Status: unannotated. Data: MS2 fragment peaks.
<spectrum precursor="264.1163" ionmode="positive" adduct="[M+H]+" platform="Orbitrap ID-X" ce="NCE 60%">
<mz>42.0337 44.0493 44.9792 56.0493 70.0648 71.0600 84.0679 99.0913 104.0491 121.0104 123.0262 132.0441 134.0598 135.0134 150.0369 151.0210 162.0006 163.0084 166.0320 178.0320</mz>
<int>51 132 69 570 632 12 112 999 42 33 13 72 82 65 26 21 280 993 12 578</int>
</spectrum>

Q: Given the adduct [M+H]+, what is the neutral mass? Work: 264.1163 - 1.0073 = 263.1090 Da.
Candidates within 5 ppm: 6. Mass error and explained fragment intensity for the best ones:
C12H19ClFNO2 +0.7 ppm, 29%
C13H17N3OS -0.8 ppm, 100%
C7H16F3N3O4 -1.0 ppm, 41%
C10H15F2N3O3 +3.3 ppm, 52%
C8H17F4N3S +4.2 ppm, 54%
The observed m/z 163.0084 matches C8H5NOS+, which is contained in C13H17N3OS and absent from C8H17F4N3S.
C13H17N3OS accounts for the largest share of fragment intensity and is selected (-0.8 ppm, RDBE 7).
Candidate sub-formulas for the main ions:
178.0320 C9H8NOS+, loss of C4H10N2
163.0084 C8H5NOS+, loss of C5H13N2
162.0006 C8H4NOS+, loss of C5H14N2
135.0134 C7H5NS+, loss of C6H13N2O
99.0913 C5H11N2+, loss of C8H7NOS
84.0679 C4H8N2+, loss of C9H10NOS
70.0648 C4H8N+, loss of C9H10N2OS
56.0493 C3H6N+, loss of C10H12N2OS
44.0493 C2H6N+, loss of C11H12N2OS
Cleavage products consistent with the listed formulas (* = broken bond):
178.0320 *Cc1nc2ccc(OC)cc2s1
163.0084 *c1nc2ccc(OC)cc2s1
162.0006 *c1nc2ccc(OC)cc2s1
135.0134 *c1ccc2nc(*)sc2c1
This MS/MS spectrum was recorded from COc1ccc2nc(CN3CCNCC3)sc2c1, which has the formula C13H17N3OS.
